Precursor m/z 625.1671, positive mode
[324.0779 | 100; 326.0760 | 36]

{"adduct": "[2M+Na]+", "formula": "C14H17ClFNO3", "instrument": "Bruker timsTOF Pro 2", "collision_energy": "20 eV", "ccs": "228.5"}
